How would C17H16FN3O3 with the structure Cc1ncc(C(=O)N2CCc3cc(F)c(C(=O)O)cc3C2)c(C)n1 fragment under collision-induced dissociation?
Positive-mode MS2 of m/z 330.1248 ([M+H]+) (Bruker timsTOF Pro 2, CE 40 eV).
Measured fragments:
312.1153 7
196.0775 16
194.0619 21
149.0405 6
137.0716 38
135.0559 100
107.0609 11
96.0450 18
94.0295 51
80.0504 2
CCS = 171.5
